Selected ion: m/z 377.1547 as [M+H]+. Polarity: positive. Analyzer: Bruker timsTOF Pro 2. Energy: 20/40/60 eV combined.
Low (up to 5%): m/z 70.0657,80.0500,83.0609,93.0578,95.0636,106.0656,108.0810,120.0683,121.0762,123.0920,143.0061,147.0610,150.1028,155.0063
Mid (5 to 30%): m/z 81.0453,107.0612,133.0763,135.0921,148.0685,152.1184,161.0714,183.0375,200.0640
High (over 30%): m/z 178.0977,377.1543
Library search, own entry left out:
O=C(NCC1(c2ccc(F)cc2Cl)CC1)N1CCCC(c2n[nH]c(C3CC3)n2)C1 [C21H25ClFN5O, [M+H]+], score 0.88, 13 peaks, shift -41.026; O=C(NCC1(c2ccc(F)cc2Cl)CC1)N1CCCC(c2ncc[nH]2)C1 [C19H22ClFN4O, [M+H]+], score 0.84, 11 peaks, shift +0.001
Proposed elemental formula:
C19H22ClFN4O
Hydrogen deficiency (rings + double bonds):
10
Functional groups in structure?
urea; benzene ring; piperidine; pyrazole; aryl fluoride; aryl chloride
Deduced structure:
O=C(NCC1(c2ccc(F)cc2Cl)CC1)N1CCCC(c2ccn[nH]2)C1
Chemical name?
N-{[1-(2-chloro-4-fluorophenyl)cyclopropyl]methyl}-3-(1H-pyrazol-5-yl)piperidine-1-carboxamide
